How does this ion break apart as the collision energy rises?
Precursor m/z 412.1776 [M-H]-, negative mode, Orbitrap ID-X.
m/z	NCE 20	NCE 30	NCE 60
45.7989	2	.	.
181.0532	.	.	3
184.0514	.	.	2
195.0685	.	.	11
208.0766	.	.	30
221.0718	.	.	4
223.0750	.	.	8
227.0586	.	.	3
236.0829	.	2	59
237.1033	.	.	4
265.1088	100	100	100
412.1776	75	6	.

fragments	265.1088 C15H13N4O-, 236.0829 C14H10N3O-
formula	C24H23N5O2
smiles	CCc1cccc(NC(=O)N2CCc3nc4cc(-c5ccccc5)[nH]n4c(=O)c3C2)c1
